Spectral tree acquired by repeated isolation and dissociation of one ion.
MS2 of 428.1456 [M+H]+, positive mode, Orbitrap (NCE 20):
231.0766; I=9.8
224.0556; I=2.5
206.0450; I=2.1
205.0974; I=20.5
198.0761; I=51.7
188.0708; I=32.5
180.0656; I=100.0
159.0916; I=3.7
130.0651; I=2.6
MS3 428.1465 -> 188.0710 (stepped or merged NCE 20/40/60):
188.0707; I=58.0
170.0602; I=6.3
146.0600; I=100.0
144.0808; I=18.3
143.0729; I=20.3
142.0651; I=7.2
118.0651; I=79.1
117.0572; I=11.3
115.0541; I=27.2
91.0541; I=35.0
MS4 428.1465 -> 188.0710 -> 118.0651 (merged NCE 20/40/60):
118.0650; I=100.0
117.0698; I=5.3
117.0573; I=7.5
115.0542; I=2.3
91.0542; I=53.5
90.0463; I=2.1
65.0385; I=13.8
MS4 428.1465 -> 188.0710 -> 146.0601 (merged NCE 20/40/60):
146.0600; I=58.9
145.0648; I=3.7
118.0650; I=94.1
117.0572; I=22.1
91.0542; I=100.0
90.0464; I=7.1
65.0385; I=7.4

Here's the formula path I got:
C21H22N3O7+ -(C10H12N2O5)-> C11H10NO2+ -(C3H2O2)-> C8H8N+
C21H22N3O7+ -(C10H12N2O5)-> C11H10NO2+ -(C2H2O)-> C9H8NO+
{"formula": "C21H21N3O7", "class": "Organic acids and derivatives / Carboxylic acids and derivatives", "smiles": "COc1cc(NC(=O)NC(Cc2c[nH]c3ccccc23)C(=O)O)c(C(=O)O)cc1OC"}
